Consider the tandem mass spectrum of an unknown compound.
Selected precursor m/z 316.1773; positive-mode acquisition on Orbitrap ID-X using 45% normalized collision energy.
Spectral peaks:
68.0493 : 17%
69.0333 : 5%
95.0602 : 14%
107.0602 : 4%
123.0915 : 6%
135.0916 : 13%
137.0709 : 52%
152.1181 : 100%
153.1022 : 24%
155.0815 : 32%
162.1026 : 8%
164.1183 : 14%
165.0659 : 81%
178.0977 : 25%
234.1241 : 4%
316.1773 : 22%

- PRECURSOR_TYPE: [M+H]+
- Best-matching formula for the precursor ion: C16H22N5O2+
- Formula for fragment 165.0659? C8H9N2O2+
- So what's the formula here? C16H21N5O2
- Please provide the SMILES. Cc1cnn(CC2CN(C(=O)Cn3cnc(C)c(C)c3=O)C2)c1
